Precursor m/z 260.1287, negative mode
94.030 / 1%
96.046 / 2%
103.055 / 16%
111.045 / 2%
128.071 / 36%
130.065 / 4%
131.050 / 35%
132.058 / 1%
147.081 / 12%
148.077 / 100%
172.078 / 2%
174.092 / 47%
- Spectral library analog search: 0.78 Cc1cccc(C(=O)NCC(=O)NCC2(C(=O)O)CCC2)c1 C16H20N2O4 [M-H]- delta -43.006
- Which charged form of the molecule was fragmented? [M-H]-
- Formula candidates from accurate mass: C13H21F2NS (-1.2 ppm), C15H19NO3 (-2.0 ppm), C12H20FNO4 (-6.4 ppm), C11H15N7O (+8.3 ppm); 10 CHNOPSFCl formulas within 10 ppm
- What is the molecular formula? C15H19NO3
- Give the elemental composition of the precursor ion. C15H18NO3-
- Deduced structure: O=C(O)CC1CC(NC(=O)CCc2ccccc2)C1
- Instrument: Bruker timsTOF Pro 2
- Collision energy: 40 eV
- Collision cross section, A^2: 165.0
